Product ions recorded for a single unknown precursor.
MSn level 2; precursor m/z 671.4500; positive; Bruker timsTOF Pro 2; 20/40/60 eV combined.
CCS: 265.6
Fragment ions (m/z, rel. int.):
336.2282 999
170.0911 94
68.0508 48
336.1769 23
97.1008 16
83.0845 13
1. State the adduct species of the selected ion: [2M+H]+
2. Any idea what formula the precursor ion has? C36H59N6O6+
3. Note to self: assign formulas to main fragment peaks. 336.2282 C18H30N3O3+; 170.0911 C7H12N3O2+; 68.0508 C4H6N+
4. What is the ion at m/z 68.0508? C4H6N+
5. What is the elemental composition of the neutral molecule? C18H29N3O3
6. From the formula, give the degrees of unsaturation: 6
7. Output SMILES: CCCCC1CCC(C(=O)N2CC(O)CC2c2nnc(C)o2)CC1
